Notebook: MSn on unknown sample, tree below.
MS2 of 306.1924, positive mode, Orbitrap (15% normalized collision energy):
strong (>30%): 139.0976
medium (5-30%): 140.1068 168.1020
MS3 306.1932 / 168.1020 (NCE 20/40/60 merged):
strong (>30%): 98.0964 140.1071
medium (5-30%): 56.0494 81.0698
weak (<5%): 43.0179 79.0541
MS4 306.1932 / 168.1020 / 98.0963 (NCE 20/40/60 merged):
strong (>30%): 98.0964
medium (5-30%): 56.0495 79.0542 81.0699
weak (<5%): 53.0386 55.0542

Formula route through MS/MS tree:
C15H24N5O2+, minus C6H10N4 gives C9H14NO2+, minus C3H2O2 gives C6H12N+
Which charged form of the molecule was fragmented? [M+H]+
Deduce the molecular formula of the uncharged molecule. C15H23N5O2
Can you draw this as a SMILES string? CC(=O)NC1(C(=O)N2CCC(c3ncn[nH]3)C2)CCCCC1
